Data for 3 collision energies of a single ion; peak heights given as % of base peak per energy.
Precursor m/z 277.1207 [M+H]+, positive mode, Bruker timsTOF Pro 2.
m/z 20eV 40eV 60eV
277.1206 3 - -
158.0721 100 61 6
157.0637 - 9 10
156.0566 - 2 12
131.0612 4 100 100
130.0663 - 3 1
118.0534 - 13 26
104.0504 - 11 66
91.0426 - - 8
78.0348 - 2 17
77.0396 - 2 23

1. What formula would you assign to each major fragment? 158.0721 C9H8N3+, 157.0637 C9H7N3+, 156.0566 C9H6N3+, 78.0348 C5H4N+, 77.0396 C6H5+
2. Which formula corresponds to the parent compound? C15H12N6
3. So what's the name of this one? 6-({[2-(1H-pyrazol-1-yl)pyridin-3-yl]methyl}amino)pyridine-3-carbonitrile
4. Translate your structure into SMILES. N#Cc1ccc(NCc2cccnc2-n2cccn2)nc1
